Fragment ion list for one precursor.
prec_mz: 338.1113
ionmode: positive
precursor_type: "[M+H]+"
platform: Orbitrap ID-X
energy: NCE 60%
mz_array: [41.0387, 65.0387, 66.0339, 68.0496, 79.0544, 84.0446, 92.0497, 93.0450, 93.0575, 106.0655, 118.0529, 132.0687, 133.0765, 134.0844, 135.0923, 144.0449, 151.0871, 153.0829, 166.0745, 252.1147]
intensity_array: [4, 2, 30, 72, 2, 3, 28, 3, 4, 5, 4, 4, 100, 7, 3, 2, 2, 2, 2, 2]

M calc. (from [M+H]+): 338.1113 - 1.0073 = 337.1040 Da
Accurate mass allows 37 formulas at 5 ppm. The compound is C16H14F3N3O2 (+0.6 ppm, 10 rings plus double bonds).
Assign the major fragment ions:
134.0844 C8H10N2+, loss of C8H5F3NO2
133.0765 C8H9N2+, loss of C8H6F3NO2
132.0687 C8H8N2+, loss of C8H7F3NO2
118.0529 C7H6N2+, loss of C9H9F3NO2
93.0575 C6H7N+, loss of C10H8F3N2O2
92.0497 C6H6N+, loss of C10H9F3N2O2
41.0387 C3H5+, loss of C13H10F3N3O2
Give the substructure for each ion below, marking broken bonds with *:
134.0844 *c1cc(C)nc(C2CC2)n1
133.0765 *c1cc(C)nc(C2CC2)n1
132.0687 *c1cc(C)nc(C2CC2)n1
118.0529 *c1cc(*)nc(C2CC2)n1
The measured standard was 2-Cyclopropyl-6-methyl-N-[2-(trifluoromethoxy)phenyl]pyrimidine-4-carboxamide (C16H14F3N3O2), SMILES Cc1cc(C(=O)Nc2ccccc2OC(F)(F)F)nc(C2CC2)n1.
